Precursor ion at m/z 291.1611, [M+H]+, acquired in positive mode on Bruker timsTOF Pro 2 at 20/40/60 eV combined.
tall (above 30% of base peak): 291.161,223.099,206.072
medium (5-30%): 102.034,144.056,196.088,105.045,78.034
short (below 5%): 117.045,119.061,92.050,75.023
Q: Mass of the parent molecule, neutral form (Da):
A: 290.1531
Q: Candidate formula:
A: C18H18N4
Q: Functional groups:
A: aniline nitrogen; benzene ring; pyridine; pyrimidine
Q: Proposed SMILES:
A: C1CCC(Nc2nc(-c3cccnc3)nc3ccccc23)C1
